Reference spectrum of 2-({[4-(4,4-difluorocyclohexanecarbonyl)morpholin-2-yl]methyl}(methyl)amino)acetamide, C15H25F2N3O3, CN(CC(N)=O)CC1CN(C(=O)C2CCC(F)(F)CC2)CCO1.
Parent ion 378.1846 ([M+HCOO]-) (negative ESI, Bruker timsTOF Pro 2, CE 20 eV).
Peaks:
    332.1794=100 <C15H24F2N3O3->
    378.1860=52
    163.0564=18
    87.0557=11 <C3H7N2O->
    206.0991=8 <C12H13FNO->
    233.1119=2
    186.0892=2
